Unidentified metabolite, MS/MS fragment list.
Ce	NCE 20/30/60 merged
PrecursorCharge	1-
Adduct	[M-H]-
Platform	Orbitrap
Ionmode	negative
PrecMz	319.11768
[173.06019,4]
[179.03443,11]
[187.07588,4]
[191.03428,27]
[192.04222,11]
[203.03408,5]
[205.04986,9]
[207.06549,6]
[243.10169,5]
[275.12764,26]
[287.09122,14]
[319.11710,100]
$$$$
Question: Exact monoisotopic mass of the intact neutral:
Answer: 320.1260
Question: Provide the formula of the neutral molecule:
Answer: C17H20O6
Question: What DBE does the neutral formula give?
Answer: 8
Question: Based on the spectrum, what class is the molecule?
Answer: Organoheterocyclic compounds > Isocoumarans > Isobenzofuranones
Question: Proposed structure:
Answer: COc1c(C)c2c(c(O)c1CC=C(C)CCC(=O)O)C(=O)OC2
Question: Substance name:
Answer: mycophenolic acid
Question: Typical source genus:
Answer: Penicillium
